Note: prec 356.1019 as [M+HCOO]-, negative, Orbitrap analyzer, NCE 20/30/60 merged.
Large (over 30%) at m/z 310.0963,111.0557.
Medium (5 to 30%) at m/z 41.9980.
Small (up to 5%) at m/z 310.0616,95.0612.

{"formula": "C14H18ClN3O3", "fragments": "310.0963 C14H17ClN3O3-; 111.0557 C5H7N2O-; 41.9980 CNO-", "neutral_losses": "CH2O2 (formic acid from the adduct) to 310.0963", "smiles": "CCOC(=O)N1CCN(C(=O)Nc2cccc(Cl)c2)CC1", "name": "ethyl 4-[(3-chlorophenyl)carbamoyl]piperazine-1-carboxylate"}
